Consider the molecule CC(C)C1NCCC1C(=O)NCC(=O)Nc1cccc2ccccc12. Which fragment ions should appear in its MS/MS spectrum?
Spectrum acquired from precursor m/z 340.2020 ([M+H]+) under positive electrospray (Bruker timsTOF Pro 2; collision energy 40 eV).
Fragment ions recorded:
98.0604/100 140.1073/70 86.0606/26 269.1288/10 144.0810/8 126.0554/6 156.0810/5 72.0813/4 151.1233/4 197.1291/3 112.1126/3 69.0341/3 184.0763/3
Ion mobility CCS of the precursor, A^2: 190.3
